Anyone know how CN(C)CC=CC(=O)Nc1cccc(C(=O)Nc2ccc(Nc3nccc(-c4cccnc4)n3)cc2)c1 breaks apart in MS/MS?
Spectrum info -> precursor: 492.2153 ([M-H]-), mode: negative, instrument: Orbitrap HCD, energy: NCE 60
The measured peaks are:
381.1448 = 28
288.0881 = 100 C16H10N5O-
261.1021 = 24 C17H13N2O-
